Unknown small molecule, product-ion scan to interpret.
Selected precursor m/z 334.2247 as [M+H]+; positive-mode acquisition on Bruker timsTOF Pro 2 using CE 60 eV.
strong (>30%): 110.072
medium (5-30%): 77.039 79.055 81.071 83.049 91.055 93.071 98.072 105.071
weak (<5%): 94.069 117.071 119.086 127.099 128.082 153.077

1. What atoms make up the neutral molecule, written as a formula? C17H27N5O2
2. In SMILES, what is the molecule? CCc1nc(CNC(=O)N2CC3(CCC3)C2C2CCOCC2)n[nH]1
